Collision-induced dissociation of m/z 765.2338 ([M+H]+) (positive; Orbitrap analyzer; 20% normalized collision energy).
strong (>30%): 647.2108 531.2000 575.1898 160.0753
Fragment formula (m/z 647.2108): C30H35N2O14+
Predicted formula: C34H40N2O18
What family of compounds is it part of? Organic acids and derivatives > Carboxylic acids and derivatives > Amino acids, peptides, and analogues
Molecule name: Bapta-am
What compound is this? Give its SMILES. CC(=O)OCOC(=O)CN(CC(=O)OCOC(C)=O)c1ccccc1OCCOc1ccccc1N(CC(=O)OCOC(C)=O)CC(=O)OCOC(C)=O
